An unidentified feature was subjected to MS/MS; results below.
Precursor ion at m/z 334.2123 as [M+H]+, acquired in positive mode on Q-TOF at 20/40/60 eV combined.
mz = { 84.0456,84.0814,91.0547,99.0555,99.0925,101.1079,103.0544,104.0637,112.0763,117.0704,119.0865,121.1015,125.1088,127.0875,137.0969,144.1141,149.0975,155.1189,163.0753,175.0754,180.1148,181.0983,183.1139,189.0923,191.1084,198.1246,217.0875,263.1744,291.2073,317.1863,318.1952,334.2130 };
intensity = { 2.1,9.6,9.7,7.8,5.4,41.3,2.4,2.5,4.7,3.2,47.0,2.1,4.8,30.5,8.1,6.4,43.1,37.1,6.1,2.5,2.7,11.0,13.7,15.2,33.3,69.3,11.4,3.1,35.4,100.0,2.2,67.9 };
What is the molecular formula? C18H27N3O3. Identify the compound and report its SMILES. Cc1cc(C)c(C)c(OCCC(=O)N2CCCN(C(N)=O)CC2)c1. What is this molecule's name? 4-[3-(2,3,5-trimethylphenoxy)propanoyl]-1,4-diazepane-1-carboxamide.
